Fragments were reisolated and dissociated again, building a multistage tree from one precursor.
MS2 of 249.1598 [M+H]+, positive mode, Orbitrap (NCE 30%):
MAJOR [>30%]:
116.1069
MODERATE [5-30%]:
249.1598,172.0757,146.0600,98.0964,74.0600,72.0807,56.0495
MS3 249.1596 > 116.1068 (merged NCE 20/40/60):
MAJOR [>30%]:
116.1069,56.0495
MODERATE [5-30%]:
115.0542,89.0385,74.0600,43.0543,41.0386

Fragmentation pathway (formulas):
C14H21N2O2+ -(C8H7NO)-> C6H14NO+
1. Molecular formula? C14H20N2O2
2. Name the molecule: pindolol
3. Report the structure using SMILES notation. c1c[nH]c2cccc(OCC(O)CNC(C)C)c12
